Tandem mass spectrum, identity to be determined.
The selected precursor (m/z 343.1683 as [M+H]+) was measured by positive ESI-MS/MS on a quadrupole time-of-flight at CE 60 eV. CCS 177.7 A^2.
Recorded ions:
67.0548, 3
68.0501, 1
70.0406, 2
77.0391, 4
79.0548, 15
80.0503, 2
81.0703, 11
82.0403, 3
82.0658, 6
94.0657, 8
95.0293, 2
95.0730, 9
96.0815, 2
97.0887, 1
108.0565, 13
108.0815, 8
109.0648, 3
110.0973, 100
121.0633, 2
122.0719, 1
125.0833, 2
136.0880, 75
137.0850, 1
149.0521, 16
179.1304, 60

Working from [M+H]+: M = 343.1683 - 1.0073 = 342.1610 Da.
Of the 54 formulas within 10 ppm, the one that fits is C17H19FN6O (+1.7 ppm, RDBE 11).
Fragment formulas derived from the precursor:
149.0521 C8H6FN2+, loss of C9H14N4O
110.0973 C7H12N+, loss of C10H8FN5O
94.0657 C6H8N+, loss of C11H12FN5O
81.0703 C6H9+, loss of C11H11FN6O
79.0548 C6H7+, loss of C11H13FN6O
Matched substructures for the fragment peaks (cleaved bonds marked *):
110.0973 *CC1CCCN(C*)C1
79.0548 *c1ccccc1*
Assigned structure Fc1ccccc1-c1noc(CN2CCCC(Cn3cncn3)C2)n1; molecular formula C17H19FN6O.
